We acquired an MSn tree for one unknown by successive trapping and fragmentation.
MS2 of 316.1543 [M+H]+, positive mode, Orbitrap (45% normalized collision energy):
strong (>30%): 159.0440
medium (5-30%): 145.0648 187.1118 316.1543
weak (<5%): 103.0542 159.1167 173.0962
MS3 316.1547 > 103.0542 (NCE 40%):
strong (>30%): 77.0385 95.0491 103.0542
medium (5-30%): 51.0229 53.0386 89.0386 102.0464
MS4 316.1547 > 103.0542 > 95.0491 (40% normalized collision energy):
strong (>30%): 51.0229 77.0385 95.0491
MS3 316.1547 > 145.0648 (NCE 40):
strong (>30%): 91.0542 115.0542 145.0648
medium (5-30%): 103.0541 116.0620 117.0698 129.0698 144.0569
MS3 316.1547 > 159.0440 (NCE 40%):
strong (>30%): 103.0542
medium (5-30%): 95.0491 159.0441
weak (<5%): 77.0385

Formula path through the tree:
C18H22NO4+ -(C10H15NO4)-> C8H7+
C18H22NO4+ -(C8H15NO2)-> C10H7O2+
Formula: C18H21NO4
Smiles: Cc1cccc2oc(C(=O)N3CC(C)(C)OC4COCC43)cc12
